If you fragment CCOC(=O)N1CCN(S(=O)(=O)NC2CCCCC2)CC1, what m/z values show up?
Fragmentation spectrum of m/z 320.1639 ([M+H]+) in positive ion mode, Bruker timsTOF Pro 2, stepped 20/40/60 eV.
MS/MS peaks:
mz,intensity
159.114,999
149.039,675
113.071,194
221.060,133
87.092,108
238.087,99
85.076,95
83.086,46
CCS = 173.3
